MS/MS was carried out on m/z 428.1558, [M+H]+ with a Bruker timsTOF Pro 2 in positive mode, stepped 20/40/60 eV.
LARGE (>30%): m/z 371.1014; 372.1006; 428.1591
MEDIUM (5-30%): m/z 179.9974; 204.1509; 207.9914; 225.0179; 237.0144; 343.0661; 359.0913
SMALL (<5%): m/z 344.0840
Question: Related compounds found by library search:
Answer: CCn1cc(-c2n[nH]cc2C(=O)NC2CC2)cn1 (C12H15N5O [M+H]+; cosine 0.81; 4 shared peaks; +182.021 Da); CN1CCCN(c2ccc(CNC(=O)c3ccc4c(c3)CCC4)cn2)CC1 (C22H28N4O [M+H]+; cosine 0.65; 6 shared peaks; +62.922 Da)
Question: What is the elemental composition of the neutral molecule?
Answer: C21H25N5OS2
Question: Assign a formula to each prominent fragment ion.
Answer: 371.1014 C18H19N4OS2+, 237.0144 C10H9N2OS2+, 204.1509 C12H18N3+
Question: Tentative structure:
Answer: C(=O)(NCc1ccc(N2CCCN(C)CC2)nc1)c1sc(-c2ccsc2)nc1C
